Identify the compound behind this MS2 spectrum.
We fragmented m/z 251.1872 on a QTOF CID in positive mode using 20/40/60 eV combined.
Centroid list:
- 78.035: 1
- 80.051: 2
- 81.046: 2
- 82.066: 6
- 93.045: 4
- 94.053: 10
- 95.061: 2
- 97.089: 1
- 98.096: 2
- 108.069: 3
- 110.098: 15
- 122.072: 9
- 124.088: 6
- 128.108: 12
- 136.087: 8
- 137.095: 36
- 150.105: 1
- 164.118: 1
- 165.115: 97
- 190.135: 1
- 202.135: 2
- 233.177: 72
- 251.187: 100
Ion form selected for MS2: [M+H]+. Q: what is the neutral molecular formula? C13H22N4O. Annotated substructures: alcohol, tertiary amine, aniline nitrogen, piperidine, pyrimidine. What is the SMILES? CN(C)c1nccc(CN2CCC(C)(O)CC2)n1.
